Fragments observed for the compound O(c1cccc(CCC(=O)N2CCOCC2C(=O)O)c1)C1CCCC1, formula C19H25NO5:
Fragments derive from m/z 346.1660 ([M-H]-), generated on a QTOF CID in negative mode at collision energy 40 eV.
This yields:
**faint (<5%)** 189.1284
**moderate (5-30%)** 119.0507, 120.0582, 121.0663, 130.0515, 147.0454
**intense (>30%)** 233.1186
